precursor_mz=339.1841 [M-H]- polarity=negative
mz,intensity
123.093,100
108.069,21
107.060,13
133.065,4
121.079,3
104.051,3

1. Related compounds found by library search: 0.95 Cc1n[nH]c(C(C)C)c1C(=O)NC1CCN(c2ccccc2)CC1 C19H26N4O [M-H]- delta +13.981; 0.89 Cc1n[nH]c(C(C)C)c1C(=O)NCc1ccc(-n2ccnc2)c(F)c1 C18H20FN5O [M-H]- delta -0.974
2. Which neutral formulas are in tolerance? C16H25FN4O3 (+0.9 ppm), C19H24N4O2 (+4.3 ppm), C14H24F4N4O (+8.1 ppm), C11H23F3N8O (-9.7 ppm); 35 CHNOPSFCl formulas within 10 ppm
3. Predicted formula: C19H24N4O2
4. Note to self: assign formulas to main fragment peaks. 123.093 C7H11N2-, 121.079 C7H9N2-, 108.069 C6H8N2-, 107.060 C6H7N2-
5. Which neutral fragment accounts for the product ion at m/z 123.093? C12H12N2O2
6. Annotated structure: Cc1n[nH]c(C(C)C)c1C(=O)NCc1ccc(C(=O)NC2CC2)cc1
7. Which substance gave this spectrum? N-{[4-(cyclopropylcarbamoyl)phenyl]methyl}-3-methyl-5-(propan-2-yl)-1H-pyrazole-4-carboxamide
8. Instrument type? Bruker timsTOF Pro 2
9. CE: 60 eV
10. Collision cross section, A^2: 199.4
